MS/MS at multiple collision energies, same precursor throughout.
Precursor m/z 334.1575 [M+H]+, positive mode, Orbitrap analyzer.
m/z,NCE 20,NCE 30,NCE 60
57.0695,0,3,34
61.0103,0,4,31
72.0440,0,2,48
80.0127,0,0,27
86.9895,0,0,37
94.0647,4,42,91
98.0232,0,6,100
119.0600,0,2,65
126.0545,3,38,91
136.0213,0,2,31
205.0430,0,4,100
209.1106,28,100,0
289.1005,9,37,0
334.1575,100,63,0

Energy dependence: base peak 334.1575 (C17H24N3O2S+) at low CE -> 98.0232 (C4H4NO2+) at high CE.
- Top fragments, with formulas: 289.1005 C15H17N2O2S+; 209.1106 C11H17N2S+; 205.0430 C10H9N2OS+; 136.0213 C7H6NS+; 126.0545 C6H8NO2+; 119.0600 C7H7N2+; 98.0232 C4H4NO2+; 94.0647 C6H8N+
- Best-fit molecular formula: C17H23N3O2S
- Can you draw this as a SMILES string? CCCCN1C(=O)C(CC(=O)NCC)SC1=Nc1ccccc1
